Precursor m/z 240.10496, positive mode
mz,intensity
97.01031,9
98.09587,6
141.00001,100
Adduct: [M+H]+
Neutral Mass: 239.0980
Candidate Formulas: C12H17NO2S (-1.3 ppm), C7H18ClN5S (+2.3 ppm), C10H11F2N5 (-2.4 ppm); 4 CHNOPSFCl formulas within 5 ppm
Formula: C12H17NO2S
Precursor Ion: C12H18NO2S+
Fragments: 141.00001 C6H5O2S+, 98.09587 C6H12N+, 97.01031 C5H5S+
Smiles: CC1CCCCN1Cc1ccc(C(=O)O)s1
Instrument: Orbitrap ID-X
Collision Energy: 30% (normalized)
